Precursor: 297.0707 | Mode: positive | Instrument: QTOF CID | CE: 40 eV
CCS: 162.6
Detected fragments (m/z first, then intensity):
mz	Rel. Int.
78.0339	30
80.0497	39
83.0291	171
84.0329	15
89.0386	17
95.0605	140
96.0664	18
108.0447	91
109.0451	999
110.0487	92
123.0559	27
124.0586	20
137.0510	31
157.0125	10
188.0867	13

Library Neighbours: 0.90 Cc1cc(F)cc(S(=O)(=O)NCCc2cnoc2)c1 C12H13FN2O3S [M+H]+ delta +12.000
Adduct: [M+H]+
Neutral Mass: 296.0631
Candidate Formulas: C13H13FN2O3S (+1.1 ppm), C15H14ClFO3 (+6.3 ppm), C13H10F2N2O4 (+8.6 ppm); 60 CHNOPSFCl formulas within 10 ppm
Formula: C13H13FN2O3S
Smiles: Cc1ccc(S(=O)(=O)Nc2nocc2C2CC2)cc1F
